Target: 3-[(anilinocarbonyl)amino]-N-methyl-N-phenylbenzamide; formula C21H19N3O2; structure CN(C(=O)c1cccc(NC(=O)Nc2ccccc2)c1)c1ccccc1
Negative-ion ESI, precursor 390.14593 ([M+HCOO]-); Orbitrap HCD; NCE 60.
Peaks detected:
m/z, intensity, Ion
44.99766, 3, 
92.04991, 75, C6H6N-
166.06539, 12, 
168.08088, 100, 
225.10228, 77, C14H13N2O-
